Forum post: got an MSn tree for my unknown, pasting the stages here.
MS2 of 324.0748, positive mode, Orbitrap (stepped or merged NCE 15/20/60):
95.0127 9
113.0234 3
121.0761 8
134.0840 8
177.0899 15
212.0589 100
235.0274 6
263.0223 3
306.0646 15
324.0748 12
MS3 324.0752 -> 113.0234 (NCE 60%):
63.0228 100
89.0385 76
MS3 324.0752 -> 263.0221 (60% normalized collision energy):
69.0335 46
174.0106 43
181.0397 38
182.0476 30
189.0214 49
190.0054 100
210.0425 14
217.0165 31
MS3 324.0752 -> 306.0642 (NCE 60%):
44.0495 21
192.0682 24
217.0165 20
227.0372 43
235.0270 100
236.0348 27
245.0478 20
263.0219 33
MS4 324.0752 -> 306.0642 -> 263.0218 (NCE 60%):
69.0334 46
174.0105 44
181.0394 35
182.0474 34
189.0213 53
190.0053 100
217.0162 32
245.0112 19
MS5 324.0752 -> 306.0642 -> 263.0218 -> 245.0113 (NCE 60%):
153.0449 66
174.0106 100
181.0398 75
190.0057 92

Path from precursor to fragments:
C14H15ClN3O4+ -(C9H10ClN3O)-> C5H5O3+
C14H15ClN3O4+ -(C2H7NO)-> C12H8ClN2O3+
C14H15ClN3O4+ -(H2O)-> C14H13ClN3O3+ -(C2H5N)-> C12H8ClN2O3+ -(H2O)-> C12H6ClN2O2+
1. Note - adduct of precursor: [M+H]+
2. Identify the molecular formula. C14H14ClN3O4
3. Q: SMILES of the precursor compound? O=C1NCCN1c1cc(NC(=O)C2(C(=O)O)CC2)ccc1Cl
